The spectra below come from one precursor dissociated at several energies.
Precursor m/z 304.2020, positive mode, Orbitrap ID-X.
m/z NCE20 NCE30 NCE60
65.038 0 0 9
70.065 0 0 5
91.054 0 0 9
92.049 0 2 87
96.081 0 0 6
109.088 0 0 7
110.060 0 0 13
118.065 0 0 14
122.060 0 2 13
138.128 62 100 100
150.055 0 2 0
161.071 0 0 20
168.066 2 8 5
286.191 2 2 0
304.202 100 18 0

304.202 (C17H26N3O2+) rules the low-energy spectrum, and 138.128 (C9H16N+) rules the high-energy one.
Adduct:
[M+H]+
Which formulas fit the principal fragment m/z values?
161.071 C9H9N2O+; 138.128 C9H16N+; 122.060 C7H8NO+; 110.060 C6H8NO+; 92.049 C6H6N+
Which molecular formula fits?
C17H25N3O2
Structure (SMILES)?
COc1cc(C)cnc1C(=O)NCC1CCN(C2CC2)CC1
